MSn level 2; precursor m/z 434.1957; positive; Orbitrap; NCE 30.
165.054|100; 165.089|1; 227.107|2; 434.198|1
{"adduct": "[M+H]+", "formula": "C26H27NO5", "fragments": "165.054 C9H9O3+", "rdbe": "14", "smiles": "COc1ccc(C(=O)N2CCc3cc(OC)c(OC)cc3C2c2ccccc2)cc1OC"}
